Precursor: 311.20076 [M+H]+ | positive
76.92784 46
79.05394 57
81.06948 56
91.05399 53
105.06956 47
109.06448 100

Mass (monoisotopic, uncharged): 310.1933. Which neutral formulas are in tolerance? C13H28ClFN4O (-0.3 ppm), C21H26O2 (+0.7 ppm), C11H24F2N6O2 (+1.9 ppm), C16H29F3S (-2.3 ppm), C16H26F4O (+4.9 ppm); 11 CHNOPSFCl formulas within 5 ppm. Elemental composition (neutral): C21H26O2. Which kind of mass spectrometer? Orbitrap ID-X. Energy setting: NCE 60.
